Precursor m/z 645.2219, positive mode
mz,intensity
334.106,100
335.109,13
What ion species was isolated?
[2M+Na]+
What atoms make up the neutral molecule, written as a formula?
C18H17NO4
Which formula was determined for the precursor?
C36H34N2NaO8+
Major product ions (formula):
334.106 C18H17NNaO4+
Instrument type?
Bruker timsTOF Pro 2
Which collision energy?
20 eV
Collision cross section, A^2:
250.6
